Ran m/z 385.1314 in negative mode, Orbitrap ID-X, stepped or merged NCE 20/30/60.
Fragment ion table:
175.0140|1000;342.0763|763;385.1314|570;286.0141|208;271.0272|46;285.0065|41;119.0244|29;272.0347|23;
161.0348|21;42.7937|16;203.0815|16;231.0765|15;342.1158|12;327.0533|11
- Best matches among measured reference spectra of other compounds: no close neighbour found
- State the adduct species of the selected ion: [M-H]-
- Formulas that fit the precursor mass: C15H18N10OS (+0.3 ppm), C16H24Cl2N6O (-0.5 ppm), C12H27N4O6PS (-0.6 ppm), C21H23ClN2O3 (-2.7 ppm), C17H19ClN8O (+4.3 ppm); 61 CHNOPSFCl formulas within 5 ppm
- Molecular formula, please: C21H23ClN2O3
- Fragment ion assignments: 342.0763 C18H15ClN2O3-; 286.0141 C14H7ClN2O3-; 271.0272 C14H8ClN2O2-
- What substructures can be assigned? amide; lactam; benzene ring; aryl chloride
- Proposed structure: CCCN1C(=O)C(C)(C)COc2ccc(NC(=O)c3ccc(Cl)cc3)cc21
